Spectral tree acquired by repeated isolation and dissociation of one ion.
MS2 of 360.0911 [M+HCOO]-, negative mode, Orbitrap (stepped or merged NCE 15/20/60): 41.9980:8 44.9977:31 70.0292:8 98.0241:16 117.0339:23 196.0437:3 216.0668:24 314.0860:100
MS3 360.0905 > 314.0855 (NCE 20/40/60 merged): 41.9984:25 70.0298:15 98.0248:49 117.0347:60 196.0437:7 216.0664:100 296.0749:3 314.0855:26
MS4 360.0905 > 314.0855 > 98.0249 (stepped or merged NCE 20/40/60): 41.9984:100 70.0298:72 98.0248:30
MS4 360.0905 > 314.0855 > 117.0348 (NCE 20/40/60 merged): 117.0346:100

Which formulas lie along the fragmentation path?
C18H18NO5S- -(CH2O2)-> C17H16NO3S- -(C13H12OS)-> C4H4NO2-
C18H18NO5S- -(CH2O2)-> C17H16NO3S- -(C9H11NO2S)-> C8H5O-
What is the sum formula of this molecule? C17H17NO3S
Which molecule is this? N-[2-hydroxy-2-methyl-3-(thiophen-3-yl)propyl]-1-benzofuran-2-carboxamide
Report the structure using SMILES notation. CC(O)(CNC(=O)c1cc2ccccc2o1)Cc1ccsc1
